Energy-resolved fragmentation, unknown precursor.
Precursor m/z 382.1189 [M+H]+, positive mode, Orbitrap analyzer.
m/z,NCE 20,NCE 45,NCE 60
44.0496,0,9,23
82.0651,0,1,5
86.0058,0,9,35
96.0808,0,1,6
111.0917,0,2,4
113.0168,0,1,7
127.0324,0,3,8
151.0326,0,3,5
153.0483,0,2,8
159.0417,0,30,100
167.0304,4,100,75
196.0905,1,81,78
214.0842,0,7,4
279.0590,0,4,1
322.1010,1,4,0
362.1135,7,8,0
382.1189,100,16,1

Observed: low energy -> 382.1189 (C18H19F3N3OS+) base peak; high energy -> 159.0417 (C8H6F3+) base peak.
fragments: 196.0905 C9H14N3S+, 167.0304 C9H5F2O+, 159.0417 C8H6F3+, 86.0058 C3H4NS+, 44.0496 C2H6N+
formula: C18H18F3N3OS
smiles: O=C(Cc1ccc(C(F)(F)F)cc1)N1CC2CN(c3nccs3)CC2C1
